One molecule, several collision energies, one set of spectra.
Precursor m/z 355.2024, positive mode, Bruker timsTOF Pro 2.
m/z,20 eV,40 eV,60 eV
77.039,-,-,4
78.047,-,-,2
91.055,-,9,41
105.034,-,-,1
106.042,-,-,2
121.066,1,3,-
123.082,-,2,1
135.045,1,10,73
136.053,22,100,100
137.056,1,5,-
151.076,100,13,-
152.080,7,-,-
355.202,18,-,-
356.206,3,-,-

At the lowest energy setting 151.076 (C9H11O2+) is the base peak; at the highest, 136.053 (C8H8O2+) is.
{"adduct": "[M+H]+", "fragments": "151.076 C9H11O2+, 136.053 C8H8O2+, 135.045 C8H7O2+, 91.055 C7H7+", "formula": "C21H26N2O3", "smiles": "COc1cccc(CNC2CCN(C(=O)Cc3ccccc3)C2)c1OC", "name": "1-(3-{[(2,3-dimethoxyphenyl)methyl]amino}pyrrolidin-1-yl)-2-phenylethan-1-one"}
